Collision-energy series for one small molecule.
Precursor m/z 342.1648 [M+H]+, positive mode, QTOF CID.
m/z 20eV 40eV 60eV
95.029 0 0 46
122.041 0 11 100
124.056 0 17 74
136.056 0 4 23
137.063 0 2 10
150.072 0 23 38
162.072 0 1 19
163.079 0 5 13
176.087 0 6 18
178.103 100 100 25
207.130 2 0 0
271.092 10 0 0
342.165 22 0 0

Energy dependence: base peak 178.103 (C11H13FN+) at low CE -> 122.041 (C7H5FN+) at high CE.
Q: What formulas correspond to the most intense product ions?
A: 178.103 C11H13FN+; 176.087 C11H11FN+; 162.072 C10H9FN+; 150.072 C9H9FN+; 136.056 C8H7FN+; 124.056 C7H7FN+; 122.041 C7H5FN+; 95.029 C6H4F+
Q: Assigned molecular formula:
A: C16H24FN3O2S
Q: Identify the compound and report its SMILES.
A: CN(C1CCN(c2ccc(F)cc2)CC1)S(=O)(=O)N1CCCC1
